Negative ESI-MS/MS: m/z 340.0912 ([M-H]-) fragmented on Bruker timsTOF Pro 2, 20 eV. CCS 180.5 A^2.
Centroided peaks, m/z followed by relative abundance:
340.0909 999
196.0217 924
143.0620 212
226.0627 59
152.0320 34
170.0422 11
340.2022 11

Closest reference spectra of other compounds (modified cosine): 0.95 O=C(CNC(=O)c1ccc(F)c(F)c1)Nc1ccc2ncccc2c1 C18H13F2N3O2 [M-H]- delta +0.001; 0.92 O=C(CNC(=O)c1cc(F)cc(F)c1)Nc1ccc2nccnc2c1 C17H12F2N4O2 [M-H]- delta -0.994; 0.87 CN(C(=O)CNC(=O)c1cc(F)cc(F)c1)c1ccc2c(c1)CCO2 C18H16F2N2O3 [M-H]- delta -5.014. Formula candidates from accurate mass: C12H21ClFN3O3S (+2.5 ppm), C18H13F2N3O2 (+2.6 ppm), C23H16ClN (+4.0 ppm), C12H18ClF2N3O4 (+9.0 ppm), C16H12F5N3 (+9.8 ppm); 81 CHNOPSFCl formulas within 10 ppm. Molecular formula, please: C18H13F2N3O2. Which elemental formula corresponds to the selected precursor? C18H12F2N3O2-. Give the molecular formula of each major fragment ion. 226.0627 C12H8N3O2-, 196.0217 C9H4F2NO2-, 143.0620 C9H7N2-. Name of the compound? 2-[(3,5-difluorophenyl)formamido]-N-(quinolin-6-yl)acetamide. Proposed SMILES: O=C(CNC(=O)c1cc(F)cc(F)c1)Nc1ccc2ncccc2c1.
